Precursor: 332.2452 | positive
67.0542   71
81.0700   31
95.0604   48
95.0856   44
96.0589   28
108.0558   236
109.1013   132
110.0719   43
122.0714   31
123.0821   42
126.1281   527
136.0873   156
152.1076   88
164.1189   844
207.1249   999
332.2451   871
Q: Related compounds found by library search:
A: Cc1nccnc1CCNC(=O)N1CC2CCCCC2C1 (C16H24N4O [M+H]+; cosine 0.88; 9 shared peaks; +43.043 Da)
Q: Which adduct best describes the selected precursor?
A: [M+H]+
Q: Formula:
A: C18H29N5O
Q: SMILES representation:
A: Cn1cc(N2CCCC(NC(=O)N3CC4CCCCC4C3)C2)cn1
Q: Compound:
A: N-[1-(1-methyl-1H-pyrazol-4-yl)piperidin-3-yl]-octahydro-1H-isoindole-2-carboxamide
Q: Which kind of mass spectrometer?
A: Bruker timsTOF Pro 2
Q: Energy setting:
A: 20/40/60 eV combined
Q: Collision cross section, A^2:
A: 187.1
